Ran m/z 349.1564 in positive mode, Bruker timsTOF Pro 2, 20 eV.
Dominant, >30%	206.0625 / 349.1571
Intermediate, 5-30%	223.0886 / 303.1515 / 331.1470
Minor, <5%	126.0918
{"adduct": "[M+H]+", "neutral_mass": "348.1485", "formula": "C18H21FN2O4", "fragments": "331.1470 C18H20FN2O3+; 303.1515 C17H20FN2O2+; 223.0886 C11H12FN2O2+; 206.0625 C11H9FNO2+", "smiles": "O=C(NC1CCC(C(=O)O)CC1)c1cc(N2CCCC2=O)ccc1F"}
